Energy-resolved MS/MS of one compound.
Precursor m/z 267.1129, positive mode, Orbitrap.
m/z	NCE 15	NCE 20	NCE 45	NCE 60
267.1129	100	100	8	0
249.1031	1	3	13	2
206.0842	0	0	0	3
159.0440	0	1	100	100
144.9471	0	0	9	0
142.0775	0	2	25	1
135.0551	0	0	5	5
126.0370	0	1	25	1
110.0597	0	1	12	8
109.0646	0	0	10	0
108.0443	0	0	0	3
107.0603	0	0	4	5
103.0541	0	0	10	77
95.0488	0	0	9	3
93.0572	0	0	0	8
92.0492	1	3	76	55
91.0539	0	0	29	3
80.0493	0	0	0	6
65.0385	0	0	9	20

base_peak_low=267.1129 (C16H15N2O2+); base_peak_high=159.0440 (C10H7O2+)
Which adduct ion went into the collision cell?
[M+H]+
Key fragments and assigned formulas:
249.1031 C16H13N2O+; 159.0440 C10H7O2+; 103.0541 C8H7+; 92.0492 C6H6N+; 91.0539 C7H7+
Molecular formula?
C16H14N2O2
Top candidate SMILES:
Cc1cccc2cc(C(=O)NCc3cccnc3)oc12
